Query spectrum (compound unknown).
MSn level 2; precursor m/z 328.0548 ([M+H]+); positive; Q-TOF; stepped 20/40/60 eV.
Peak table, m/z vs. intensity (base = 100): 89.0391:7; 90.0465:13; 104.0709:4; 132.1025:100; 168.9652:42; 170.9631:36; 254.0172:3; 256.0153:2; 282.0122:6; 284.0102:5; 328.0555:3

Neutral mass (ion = [M+H]+): 328.0548 - 1.0073 = 327.0475 Da.
Allowing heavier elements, C14H18BrNO3 fits at +1.6 ppm (RDBE 6).
Fragment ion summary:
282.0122 C12H13BrNO2+, loss of ethanol (C2H6O)
168.9652 C7H6Br+, loss of C7H13NO3
132.1025 C6H14NO2+, loss of C8H5BrO
104.0709 C4H10NO2+, loss of C10H9BrO
90.0465 C7H6+, loss of C7H13BrNO3
89.0391 C7H5+, loss of C7H14BrNO3
This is ethyl 2-[2-(4-bromophenyl)-N-ethylacetamido]acetate (C14H18BrNO3): CCOC(=O)CN(CC)C(=O)Cc1ccc(Br)cc1
